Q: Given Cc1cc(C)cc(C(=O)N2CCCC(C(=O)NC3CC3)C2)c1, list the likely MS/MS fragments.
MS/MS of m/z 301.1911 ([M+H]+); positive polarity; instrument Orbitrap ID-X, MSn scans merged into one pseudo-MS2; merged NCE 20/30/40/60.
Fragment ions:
133.0646: 100; 105.0697: 77; 79.0541: 69; 95.0490: 55; 244.1331: 49;
123.0802: 38; 301.1912: 38; 103.0541: 38; 77.0384: 31; 151.1228: 23;
133.0757: 21; 51.0229: 18
